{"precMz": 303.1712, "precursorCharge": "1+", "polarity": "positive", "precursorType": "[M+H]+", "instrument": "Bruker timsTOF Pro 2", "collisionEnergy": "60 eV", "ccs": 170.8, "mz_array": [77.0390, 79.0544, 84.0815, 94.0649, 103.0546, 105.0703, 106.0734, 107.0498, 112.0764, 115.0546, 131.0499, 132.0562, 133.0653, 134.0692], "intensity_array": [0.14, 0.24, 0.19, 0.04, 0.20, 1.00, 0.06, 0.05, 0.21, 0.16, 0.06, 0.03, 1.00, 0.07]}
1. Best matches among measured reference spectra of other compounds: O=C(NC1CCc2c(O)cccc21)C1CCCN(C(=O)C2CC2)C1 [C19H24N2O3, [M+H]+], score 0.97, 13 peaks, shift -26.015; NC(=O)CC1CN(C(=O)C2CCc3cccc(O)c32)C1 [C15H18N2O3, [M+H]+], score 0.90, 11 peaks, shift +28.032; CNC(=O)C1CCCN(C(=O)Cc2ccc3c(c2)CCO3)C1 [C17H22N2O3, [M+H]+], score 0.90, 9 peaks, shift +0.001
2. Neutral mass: 302.1630
3. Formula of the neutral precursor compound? C17H22N2O3
4. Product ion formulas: 133.0653 C9H9O+, 115.0546 C9H7+, 112.0764 C6H10NO+, 105.0703 C8H9+, 103.0546 C8H7+, 84.0815 C5H10N+, 79.0544 C6H7+, 77.0390 C6H5+
5. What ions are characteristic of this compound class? 84.0815 = tetrahydropyridinium (piperidine type), 77.0390 = phenyl
6. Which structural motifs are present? amide; phenol; benzene ring; piperidine
7. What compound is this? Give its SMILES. CNC(=O)C1CCN(C(=O)C2CCc3cccc(O)c32)CC1
